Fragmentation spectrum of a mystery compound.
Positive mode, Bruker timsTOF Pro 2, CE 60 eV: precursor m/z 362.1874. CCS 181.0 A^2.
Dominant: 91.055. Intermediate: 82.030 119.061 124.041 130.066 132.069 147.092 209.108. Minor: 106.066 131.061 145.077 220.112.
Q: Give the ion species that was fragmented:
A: [M+H]+
Q: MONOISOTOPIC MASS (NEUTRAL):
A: 361.1790
Q: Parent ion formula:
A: C22H24N3O2+
Q: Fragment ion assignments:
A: 209.108 C14H13N2+, 147.092 C9H11N2+, 132.069 C8H8N2+, 91.055 C7H7+, 82.030 C4H4NO+
Q: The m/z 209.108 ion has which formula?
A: C14H13N2+
Q: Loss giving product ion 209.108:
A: C8H11NO2
Q: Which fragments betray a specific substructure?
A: 91.055 = benzyl/tropylium
Q: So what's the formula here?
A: C22H23N3O2
Q: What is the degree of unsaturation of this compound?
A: 13
Q: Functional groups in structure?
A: amide, aniline nitrogen, benzene ring
Q: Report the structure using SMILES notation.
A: Cc1noc(C)c1C(=O)N1CCCN(Cc2ccccc2)c2ccccc21
